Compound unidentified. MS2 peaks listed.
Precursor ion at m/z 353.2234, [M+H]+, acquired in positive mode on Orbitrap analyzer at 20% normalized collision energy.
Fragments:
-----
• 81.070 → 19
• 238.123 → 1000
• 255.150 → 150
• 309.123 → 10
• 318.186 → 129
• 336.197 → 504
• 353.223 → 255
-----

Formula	C22H28N2O2
Smiles	CC(C)c1ccc(-c2ccc(NC3CCC(O)CC3)c(C(N)=O)c2)cc1
Name	Grp94 Inhibitor-1
